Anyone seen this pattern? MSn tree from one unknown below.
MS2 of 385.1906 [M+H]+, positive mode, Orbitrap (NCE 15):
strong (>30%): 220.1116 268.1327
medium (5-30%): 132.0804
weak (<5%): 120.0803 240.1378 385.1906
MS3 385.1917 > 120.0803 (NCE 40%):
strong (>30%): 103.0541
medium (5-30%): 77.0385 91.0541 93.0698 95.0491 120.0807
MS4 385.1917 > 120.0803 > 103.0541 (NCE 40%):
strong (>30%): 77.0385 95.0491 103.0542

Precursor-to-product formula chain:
C25H25N2O2+ -(C17H15NO2)-> C8H10N+ -(H3N)-> C8H7+
Question: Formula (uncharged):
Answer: C25H24N2O2
Question: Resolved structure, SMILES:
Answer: Cc1ccc(OCC(=O)NCC(c2ccccc2)c2c[nH]c3ccccc23)cc1
